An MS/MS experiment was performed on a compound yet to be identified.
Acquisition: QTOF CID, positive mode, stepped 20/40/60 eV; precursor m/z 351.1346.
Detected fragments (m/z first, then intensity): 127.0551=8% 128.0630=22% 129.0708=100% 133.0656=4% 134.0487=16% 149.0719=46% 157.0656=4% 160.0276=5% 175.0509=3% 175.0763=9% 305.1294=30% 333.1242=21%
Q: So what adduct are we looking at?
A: [M+H]+
Q: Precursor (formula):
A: C20H19N2O4+
Q: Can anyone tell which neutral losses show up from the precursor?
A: H2O (water) to 333.1242, CH2O2 (formic acid (or H2O + CO)) to 305.1294
Q: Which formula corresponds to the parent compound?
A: C20H18N2O4
Q: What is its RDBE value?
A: 13
Q: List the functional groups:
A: carboxylic acid; amide; methoxy; nitrile; benzene ring
Q: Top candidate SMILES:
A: COc1ccc(C#N)cc1NC(=O)CC1(C(=O)O)Cc2ccccc2C1
